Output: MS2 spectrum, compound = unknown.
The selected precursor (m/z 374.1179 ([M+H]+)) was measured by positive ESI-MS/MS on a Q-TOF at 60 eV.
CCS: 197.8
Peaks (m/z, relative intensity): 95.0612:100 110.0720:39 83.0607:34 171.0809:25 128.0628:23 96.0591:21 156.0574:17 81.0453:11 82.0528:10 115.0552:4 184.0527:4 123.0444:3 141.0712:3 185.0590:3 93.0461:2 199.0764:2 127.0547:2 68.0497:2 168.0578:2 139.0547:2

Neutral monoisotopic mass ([M+H]+): 374.1179 - 1.0073 = 373.1106 Da
10 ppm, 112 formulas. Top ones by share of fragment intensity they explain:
C15H20FN3O5S -0.4 ppm, 100%
C17H17FN5O2P +0.6 ppm, 100%
C11H19N9O2S2 +0.8 ppm, 100%
C19H15N7S -0.9 ppm, 100%
C18H19N3O4S +2.7 ppm, 100%
Peak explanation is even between C18H19N3O4S and C19H15N7S. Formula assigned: C18H19N3O4S (+2.7 ppm, RDBE 11).
Can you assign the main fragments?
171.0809 C12H11O+, loss of C6H9N3O3S
123.0444 C7H7O2+, loss of C11H13N3O2S
110.0720 C5H8N3+, loss of C13H12O4S
95.0612 C5H7N2+, loss of C13H13NO4S
83.0607 C4H7N2+, loss of C14H13NO4S
82.0528 C4H6N2+, loss of C14H14NO4S
81.0453 C4H5N2+, loss of C14H15NO4S
Structure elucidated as COc1ccc(Oc2ccc(S(=O)(=O)NCc3ccnn3C)cc2)cc1; its formula is C18H19N3O4S.
